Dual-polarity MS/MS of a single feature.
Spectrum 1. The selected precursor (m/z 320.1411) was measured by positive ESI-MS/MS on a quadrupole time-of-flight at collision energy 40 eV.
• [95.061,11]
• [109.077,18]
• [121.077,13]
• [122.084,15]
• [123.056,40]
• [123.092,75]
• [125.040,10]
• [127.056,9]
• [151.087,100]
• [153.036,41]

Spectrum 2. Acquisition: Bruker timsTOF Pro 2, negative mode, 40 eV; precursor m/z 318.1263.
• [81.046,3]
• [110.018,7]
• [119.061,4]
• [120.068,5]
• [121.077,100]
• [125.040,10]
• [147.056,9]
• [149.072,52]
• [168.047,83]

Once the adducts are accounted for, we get 319.1338 from 320.1411 as [M+H]+, 319.1336 from 318.1263 as [M-H]-.
Formula: C16H18FN3O3
Fragments: from the [M-H]- precursor, 168.047 C8H7FNO2-, 149.072 C8H9N2O-, 147.056 C8H7N2O-, 121.077 C7H9N2-, 119.061 C7H7N2-
Smiles: C1(NC(=O)c2ccc(F)c(OC)c2)(c2nc(C)c[nH]2)CCOC1
